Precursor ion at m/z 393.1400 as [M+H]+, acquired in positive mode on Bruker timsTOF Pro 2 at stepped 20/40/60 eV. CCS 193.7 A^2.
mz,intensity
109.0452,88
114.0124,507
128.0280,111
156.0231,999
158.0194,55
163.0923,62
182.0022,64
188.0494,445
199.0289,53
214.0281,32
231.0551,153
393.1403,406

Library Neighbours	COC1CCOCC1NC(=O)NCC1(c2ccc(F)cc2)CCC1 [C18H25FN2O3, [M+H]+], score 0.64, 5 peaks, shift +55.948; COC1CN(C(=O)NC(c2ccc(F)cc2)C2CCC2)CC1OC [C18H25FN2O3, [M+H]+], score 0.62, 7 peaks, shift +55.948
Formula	C18H21FN4O3S
Diagnostic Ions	109.0452 = fluorobenzyl
Smiles	COC(=O)CCc1nnc(NC(=O)NC2(c3ccc(F)cc3)CCCC2)s1
Name	methyl 3-[5-({[1-(4-fluorophenyl)cyclopentyl]carbamoyl}amino)-1,3,4-thiadiazol-2-yl]propanoate
